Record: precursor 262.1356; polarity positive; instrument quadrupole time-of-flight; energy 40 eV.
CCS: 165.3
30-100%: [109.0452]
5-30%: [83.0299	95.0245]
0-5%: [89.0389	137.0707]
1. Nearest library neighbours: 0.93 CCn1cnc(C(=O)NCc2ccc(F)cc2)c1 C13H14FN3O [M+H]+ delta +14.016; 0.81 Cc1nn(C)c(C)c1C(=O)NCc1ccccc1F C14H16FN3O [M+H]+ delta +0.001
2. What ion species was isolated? [M+H]+
3. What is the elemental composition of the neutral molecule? C14H16FN3O
4. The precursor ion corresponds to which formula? C14H17FN3O+
5. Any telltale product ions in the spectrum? 109.0452 = fluorobenzyl
6. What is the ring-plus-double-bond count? 8
7. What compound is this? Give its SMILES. CC(C)n1cc(C(=O)NCc2ccc(F)cc2)cn1
